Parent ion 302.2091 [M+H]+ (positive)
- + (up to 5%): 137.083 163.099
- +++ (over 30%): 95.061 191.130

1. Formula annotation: C15H23N7
2. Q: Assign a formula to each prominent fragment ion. 191.130 C10H15N4+; 163.099 C8H11N4+; 95.061 C5H7N2+
3. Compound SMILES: CNc1cc(N2CCCC2CNCc2cnn(C)c2)ncn1
4. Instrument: Bruker timsTOF Pro 2
5. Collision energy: 40 eV
6. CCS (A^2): 172.7
